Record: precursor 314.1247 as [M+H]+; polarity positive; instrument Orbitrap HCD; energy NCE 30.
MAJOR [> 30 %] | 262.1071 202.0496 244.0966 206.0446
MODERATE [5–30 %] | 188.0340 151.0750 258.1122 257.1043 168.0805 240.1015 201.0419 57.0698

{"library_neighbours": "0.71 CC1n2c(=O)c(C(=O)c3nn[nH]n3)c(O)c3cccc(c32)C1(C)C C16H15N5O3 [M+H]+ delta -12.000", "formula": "C15H15N5O3", "precursor_ion": "C15H16N5O3+", "smiles": "CCCCn1c(=O)c(C(=O)c2nn[nH]n2)c(O)c2ccccc21"}
